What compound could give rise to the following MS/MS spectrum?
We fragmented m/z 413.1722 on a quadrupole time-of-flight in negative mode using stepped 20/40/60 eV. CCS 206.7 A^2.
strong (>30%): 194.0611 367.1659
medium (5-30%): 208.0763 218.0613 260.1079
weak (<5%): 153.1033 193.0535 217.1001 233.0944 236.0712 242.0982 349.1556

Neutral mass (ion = [M+HCOO]-): 413.1722 - 44.9982 = 368.1740 Da.
Taking C21H24N2O4 from the 70 candidates at 10 ppm (+1.1 ppm error, RDBE 11).
Given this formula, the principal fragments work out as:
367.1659 C21H23N2O4-, loss of formic acid from the adduct (CH2O2)
349.1556 C21H21N2O3-, loss of CH4O3
260.1079 C18H14NO-, loss of C4H11NO5
218.0613 C15H8NO-, loss of C7H17NO5
208.0763 C14H10NO-, loss of C8H15NO5
194.0611 C13H8NO-, loss of C9H17NO5
Fragment-to-structure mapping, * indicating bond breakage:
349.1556 *C1CN(C(=O)c2ccccc2-c2ccccc2OC)CC1CC(=O)NC
Best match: CNC(=O)CC1CN(C(=O)c2ccccc2-c2ccccc2OC)CC1O [C21H24N2O4]
